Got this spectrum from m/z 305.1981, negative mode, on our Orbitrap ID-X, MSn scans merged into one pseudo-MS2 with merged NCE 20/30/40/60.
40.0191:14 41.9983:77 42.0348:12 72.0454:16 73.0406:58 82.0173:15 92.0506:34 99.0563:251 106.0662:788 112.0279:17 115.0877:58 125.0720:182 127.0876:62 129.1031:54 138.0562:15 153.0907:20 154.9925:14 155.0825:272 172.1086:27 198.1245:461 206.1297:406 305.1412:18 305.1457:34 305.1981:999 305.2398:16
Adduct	[M-H]-
Formula	C16H26N4O2
Fragments	206.1297 C11H16N3O-, 198.1245 C9H16N3O2-, 155.0825 C7H11N2O2-, 106.0662 C7H8N-, 99.0563 C4H7N2O-
Rdbe	6
Groups	amide; primary amine; aniline nitrogen; benzene ring
Smiles	CC(C)C(N)C(=O)NCC(=O)NCCN(C)c1ccccc1
